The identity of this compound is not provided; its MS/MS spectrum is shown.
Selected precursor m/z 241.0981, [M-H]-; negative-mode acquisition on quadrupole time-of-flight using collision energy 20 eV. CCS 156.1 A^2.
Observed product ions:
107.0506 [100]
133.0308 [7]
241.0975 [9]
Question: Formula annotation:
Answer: C14H14N2O2
Question: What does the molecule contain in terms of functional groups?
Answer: amide; phenol; benzene ring; pyridine
Question: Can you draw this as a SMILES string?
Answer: c1(NC(=O)Cc2cccc(O)c2)cnccc1C
